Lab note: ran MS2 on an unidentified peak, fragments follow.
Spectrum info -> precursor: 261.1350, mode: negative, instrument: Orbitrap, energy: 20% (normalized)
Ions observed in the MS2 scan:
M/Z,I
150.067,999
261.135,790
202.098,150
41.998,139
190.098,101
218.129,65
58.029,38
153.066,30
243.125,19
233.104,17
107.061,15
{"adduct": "[M-H]-", "formula": "C13H18N4O2", "smiles": "Cc1ncc(C(=O)NC2(CC(N)=O)CCC2)c(C)n1"}
